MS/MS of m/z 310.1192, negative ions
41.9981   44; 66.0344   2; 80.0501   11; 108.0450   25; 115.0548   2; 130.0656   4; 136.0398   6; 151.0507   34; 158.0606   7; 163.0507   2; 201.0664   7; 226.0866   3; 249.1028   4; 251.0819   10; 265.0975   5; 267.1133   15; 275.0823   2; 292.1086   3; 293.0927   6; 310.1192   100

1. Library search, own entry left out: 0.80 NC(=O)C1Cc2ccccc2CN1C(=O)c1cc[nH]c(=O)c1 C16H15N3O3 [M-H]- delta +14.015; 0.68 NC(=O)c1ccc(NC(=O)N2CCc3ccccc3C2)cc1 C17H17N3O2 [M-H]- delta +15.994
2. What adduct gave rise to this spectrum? [M-H]-
3. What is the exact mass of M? 311.1270
4. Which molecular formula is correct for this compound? C17H17N3O3
5. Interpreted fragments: 151.0507 C7H7N2O2-; 108.0450 C6H6NO-; 41.9981 CNO-
6. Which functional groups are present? amide; benzene ring; pyridine
7. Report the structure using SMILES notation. c1(=O)cc(C(=O)N2Cc3ccccc3CC2C(N)=O)cc(C)[nH]1
8. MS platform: Orbitrap ID-X
9. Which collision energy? stepped or merged NCE 20/30/60
